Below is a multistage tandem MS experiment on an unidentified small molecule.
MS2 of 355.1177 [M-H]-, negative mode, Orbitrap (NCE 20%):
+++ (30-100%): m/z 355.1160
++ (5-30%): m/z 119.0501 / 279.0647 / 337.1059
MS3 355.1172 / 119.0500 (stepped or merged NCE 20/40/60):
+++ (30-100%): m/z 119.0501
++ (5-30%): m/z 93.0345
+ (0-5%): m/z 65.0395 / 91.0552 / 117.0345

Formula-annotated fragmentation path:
C20H19O6-, minus C12H12O5 gives C8H7O-
formula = C20H20O6
class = Phenylpropanoids and polyketides > Flavonoids > Flavans
smiles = C1(C(C)(C)O)Oc2cc3c(cc2C1O)C(=O)CC(c1ccc(O)cc1)O3
